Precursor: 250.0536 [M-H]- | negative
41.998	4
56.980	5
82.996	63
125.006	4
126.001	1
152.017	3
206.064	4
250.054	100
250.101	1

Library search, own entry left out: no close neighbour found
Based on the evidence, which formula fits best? C12H13NO3S
Give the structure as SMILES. O=C(O)C1CC2CCC1N2C(=O)c1ccsc1
MS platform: Orbitrap ID-X
Which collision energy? stepped or merged NCE 20/45/60
